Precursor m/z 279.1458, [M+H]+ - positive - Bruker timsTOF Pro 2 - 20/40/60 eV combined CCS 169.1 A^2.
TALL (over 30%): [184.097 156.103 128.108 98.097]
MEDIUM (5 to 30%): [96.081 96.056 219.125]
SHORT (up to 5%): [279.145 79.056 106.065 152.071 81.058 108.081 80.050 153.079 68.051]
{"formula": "C13H18N4O3", "smiles": "COC1CCCCN(CC(=O)Nc2cncnc2)C1=O"}
